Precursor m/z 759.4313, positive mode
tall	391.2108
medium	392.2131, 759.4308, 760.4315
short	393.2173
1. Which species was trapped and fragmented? [2M+Na]+
2. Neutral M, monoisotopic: 368.2212
3. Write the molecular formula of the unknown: C21H28N4O2
4. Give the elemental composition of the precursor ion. C42H56N8NaO4+
5. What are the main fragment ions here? 391.2108 C21H28N4NaO2+
6. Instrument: Bruker timsTOF Pro 2
7. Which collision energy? 20 eV
8. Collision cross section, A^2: 261.5
